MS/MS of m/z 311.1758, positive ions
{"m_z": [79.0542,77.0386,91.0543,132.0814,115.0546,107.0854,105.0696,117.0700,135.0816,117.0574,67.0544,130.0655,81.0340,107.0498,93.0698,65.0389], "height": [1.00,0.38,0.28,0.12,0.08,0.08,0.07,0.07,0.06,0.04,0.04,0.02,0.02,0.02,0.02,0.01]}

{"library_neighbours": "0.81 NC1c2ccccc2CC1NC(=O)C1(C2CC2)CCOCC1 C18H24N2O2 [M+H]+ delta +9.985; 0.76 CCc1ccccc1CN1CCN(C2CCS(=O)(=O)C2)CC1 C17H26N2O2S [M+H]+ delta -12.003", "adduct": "[M+H]+", "neutral_mass": "310.1681", "candidate_formulas": "C10H24FN6O2P (+0.9 ppm), C19H22N2O2 (+1.3 ppm), C18H27ClO2 (-4.6 ppm), C13H24F2N2O4 (-6.1 ppm); 26 CHNOPSFCl formulas within 10 ppm", "formula": "C19H22N2O2", "fragments": "132.0814 C9H10N+, 115.0546 C9H7+, 91.0543 C7H7+, 79.0542 C6H7+, 77.0386 C6H5+", "diagnostic_ions": "91.0543 = benzyl/tropylium; 77.0386 = phenyl", "smiles": "NC(=O)C1Cc2ccccc2N(C(=O)C2C3C4CCC(C4)C23)C1", "instrument": "Bruker timsTOF Pro 2", "collision_energy": "60 eV", "ccs": "173.5"}
